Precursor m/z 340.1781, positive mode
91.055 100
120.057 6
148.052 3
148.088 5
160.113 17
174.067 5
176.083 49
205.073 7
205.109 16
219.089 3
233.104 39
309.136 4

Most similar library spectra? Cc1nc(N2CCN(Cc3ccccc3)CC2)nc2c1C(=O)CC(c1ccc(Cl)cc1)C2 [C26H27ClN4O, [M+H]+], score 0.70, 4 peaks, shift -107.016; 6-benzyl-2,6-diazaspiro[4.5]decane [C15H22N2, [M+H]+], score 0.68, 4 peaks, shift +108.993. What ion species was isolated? [M+H]+. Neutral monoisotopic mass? 339.1695. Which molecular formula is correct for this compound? C18H21N5O2. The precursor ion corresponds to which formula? C18H22N5O2+. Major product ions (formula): 233.104 C11H13N4O2+; 176.083 C9H10N3O+; 91.055 C7H7+. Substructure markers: 91.055 = benzyl/tropylium. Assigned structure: CNC(=O)c1ccc(NC2CCCN(Cc3ccccc3)C2=O)nn1. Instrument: Bruker timsTOF Pro 2. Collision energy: 40 eV.
